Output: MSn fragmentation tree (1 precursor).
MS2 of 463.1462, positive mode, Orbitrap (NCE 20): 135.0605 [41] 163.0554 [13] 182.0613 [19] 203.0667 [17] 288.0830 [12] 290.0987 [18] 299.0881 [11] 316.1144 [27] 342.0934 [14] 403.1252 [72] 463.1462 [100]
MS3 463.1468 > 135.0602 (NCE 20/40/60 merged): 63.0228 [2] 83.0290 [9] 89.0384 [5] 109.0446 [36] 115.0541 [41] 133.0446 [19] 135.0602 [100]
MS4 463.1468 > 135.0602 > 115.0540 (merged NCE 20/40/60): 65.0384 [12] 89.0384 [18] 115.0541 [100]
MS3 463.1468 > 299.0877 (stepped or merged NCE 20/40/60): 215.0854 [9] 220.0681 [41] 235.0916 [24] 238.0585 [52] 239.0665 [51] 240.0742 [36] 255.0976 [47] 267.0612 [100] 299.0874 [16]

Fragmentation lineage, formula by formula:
C26H21F2N2O4+ -(C8H8N2O2)-> C18H13F2O2+
{"adduct": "[M+H]+", "formula": "C26H20F2N2O4", "smiles": "COC(=O)C1NC(c2ccc(F)cc2)(c2ccc(F)cc2)C2C(=O)N(c3ccccc3)C(=O)C12"}
